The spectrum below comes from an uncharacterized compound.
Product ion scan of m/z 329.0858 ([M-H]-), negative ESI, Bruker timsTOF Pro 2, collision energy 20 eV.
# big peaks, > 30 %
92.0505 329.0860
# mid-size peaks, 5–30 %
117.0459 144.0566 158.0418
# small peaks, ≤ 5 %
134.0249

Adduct [M-H]- -> M = 329.0858 + 1.0073 = 330.0931 Da
Elemental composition C16H12F2N4O2 (+0.7 ppm, RDBE 12), picked from 79 formulas within 10 ppm.
Product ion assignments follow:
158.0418 C7H6F2NO-, loss of C9H5N3O
144.0566 C8H6N3-, loss of C8H5F2NO2
92.0505 C6H6N-, loss of C10H5F2N3O2
Compound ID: N-[4-(difluoromethoxy)phenyl]-2-phenyl-2H-1,2,3-triazole-4-carboxamide; molecular formula C16H12F2N4O2; SMILES O=C(Nc1ccc(OC(F)F)cc1)c1cnn(-c2ccccc2)n1
